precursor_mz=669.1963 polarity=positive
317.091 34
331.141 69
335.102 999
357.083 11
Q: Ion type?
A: [2M+H]+
Q: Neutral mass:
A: 334.0941
Q: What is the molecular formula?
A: C14H14F4N2O3
Q: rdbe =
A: 7
Q: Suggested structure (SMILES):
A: O=C1CCCC(CNC(=O)c2c(F)cc(OC(F)F)cc2F)N1
Q: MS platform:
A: Bruker timsTOF Pro 2
Q: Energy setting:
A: 20 eV
Q: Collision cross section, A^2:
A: 237.1
